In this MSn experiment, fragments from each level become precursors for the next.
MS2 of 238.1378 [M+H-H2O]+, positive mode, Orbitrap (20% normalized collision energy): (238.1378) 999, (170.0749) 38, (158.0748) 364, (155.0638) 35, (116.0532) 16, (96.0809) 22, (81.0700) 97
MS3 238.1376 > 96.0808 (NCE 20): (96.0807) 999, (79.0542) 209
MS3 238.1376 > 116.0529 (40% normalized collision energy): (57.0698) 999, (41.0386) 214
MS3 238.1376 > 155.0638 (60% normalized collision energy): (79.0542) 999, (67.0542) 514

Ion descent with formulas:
C12H20N3S+ -(C6H10N2S)-> C6H10N+
C12H20N3S+ -(C5H9N)-> C7H11N2S+
Question: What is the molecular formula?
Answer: C12H21N3OS
Question: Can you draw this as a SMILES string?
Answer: N(CC1(O)CCCC1)c1nc(C(C)(C)C)ns1
